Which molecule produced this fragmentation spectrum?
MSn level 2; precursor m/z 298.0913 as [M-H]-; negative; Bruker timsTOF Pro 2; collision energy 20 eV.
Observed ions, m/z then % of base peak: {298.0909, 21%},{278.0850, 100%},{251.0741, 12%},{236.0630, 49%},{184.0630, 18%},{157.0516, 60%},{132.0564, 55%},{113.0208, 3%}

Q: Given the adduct [M-H]-, what is the neutral mass? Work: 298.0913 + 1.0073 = 299.0986 Da.
37 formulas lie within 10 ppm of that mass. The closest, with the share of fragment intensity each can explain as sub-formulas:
C9H19ClFN5OS +1.0 ppm, 54%
C15H11F2N5 +1.1 ppm, 100%
C11H16F3NO5 +1.7 ppm, 65%
C12H12F3N5O -2.7 ppm, 84%
C7H15F2N7O2S +3.3 ppm, 75%
C15H11F2N5 explains the most fragment signal, so it is taken as the formula (+1.1 ppm, 12 rings plus double bonds).
Fragments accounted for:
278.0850 C15H9FN5-, loss of hydrogen fluoride (FH)
236.0630 C14H7FN3-, loss of CH3FN2
184.0630 C9H6N5-, loss of C6H4F2
157.0516 C8H5N4-, loss of C7H5F2N
Bond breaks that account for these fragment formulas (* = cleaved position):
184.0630 *C1NC(N)=Nc2nc3ccccc3n21
157.0516 *C(N)=Nc1nc2ccccc2n1*
Answer: 13-(2,4-difluorophenyl)-1,8,10,12-tetraazatricyclo[7.4.0.0,2,7]trideca-2,4,6,8,10-pentaen-11-amine; C15H11F2N5; NC1=Nc2nc3ccccc3n2C(c2ccc(F)cc2F)N1
